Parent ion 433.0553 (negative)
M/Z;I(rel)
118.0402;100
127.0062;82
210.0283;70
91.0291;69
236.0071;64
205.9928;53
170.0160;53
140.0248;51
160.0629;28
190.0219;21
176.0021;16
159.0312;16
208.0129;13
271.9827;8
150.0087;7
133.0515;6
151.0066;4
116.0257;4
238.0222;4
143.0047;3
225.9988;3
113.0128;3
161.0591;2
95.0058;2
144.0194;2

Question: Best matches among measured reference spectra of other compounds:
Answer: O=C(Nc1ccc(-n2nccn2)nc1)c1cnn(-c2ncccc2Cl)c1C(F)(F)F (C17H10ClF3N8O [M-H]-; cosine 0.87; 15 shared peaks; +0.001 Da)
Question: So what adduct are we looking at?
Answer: [M-H]-
Question: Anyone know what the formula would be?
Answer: C17H10ClF3N8O
Question: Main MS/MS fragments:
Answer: 236.0071 C10HF3N3O-, 210.0283 C9H3F3N3-, 205.9928 C9H2ClFN3-, 140.0248 C8H2N3-, 91.0291 C5H3N2-
Question: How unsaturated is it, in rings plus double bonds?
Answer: 15
Question: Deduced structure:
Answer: n1cc(NC(=O)c2cnn(-c3ncccc3Cl)c2C(F)(F)F)ccc1-n1cncn1
Question: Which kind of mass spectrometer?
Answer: Bruker timsTOF Pro 2
Question: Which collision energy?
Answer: 60 eV
Question: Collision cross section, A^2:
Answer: 197.3
